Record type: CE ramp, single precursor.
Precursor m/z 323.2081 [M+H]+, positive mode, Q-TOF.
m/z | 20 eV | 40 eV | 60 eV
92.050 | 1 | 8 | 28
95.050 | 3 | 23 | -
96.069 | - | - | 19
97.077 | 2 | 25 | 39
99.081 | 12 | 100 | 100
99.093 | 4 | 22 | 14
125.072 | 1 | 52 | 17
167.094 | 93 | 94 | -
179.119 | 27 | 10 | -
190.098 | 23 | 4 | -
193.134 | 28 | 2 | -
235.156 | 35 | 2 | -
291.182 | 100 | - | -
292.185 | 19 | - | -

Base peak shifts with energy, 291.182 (C15H23N4O2+) first, then 99.081 (C6H11O+) at the top of the ramp.
Q: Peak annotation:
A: 291.182 C15H23N4O2+; 235.156 C12H19N4O+; 193.134 C11H17N2O+; 179.119 C10H15N2O+; 167.094 C7H11N4O+; 125.072 C6H9N2O+; 99.093 C5H11N2+; 99.081 C6H11O+
Q: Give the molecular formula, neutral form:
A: C16H26N4O3
Q: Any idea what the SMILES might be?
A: CCc1nc(CN2CCN(C(=O)C(C)(OC)C3CC3)CC2)no1
Q: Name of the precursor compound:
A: 2-cyclopropyl-1-{4-[(5-ethyl-1,2,4-oxadiazol-3-yl)methyl]piperazin-1-yl}-2-methoxypropan-1-one
